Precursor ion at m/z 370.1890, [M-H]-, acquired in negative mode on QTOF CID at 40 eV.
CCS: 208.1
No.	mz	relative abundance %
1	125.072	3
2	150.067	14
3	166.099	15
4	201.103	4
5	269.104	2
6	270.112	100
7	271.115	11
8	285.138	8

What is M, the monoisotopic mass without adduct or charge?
371.1957
Formulas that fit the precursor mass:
C19H25N5O3 (+1.4 ppm), C16H26FN5O4 (-1.6 ppm), C9H23F6N9 (-4.8 ppm), C11H26FN7O6 (+9.2 ppm); 50 CHNOPSFCl formulas within 10 ppm
Neutral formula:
C19H25N5O3
MS2 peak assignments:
285.138 C15H17N4O2-, 201.103 C12H13N2O-, 166.099 C8H12N3O-, 150.067 C7H8N3O-, 125.072 C6H9N2O-
Groups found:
amide, urea, benzene ring, piperidine
Report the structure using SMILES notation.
Cc1noc(C2CCN(C(=O)c3ccc(NC(=O)NC(C)C)cc3)CC2)n1
Identified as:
1-{4-[4-(3-methyl-1,2,4-oxadiazol-5-yl)piperidine-1-carbonyl]phenyl}-3-(propan-2-yl)urea
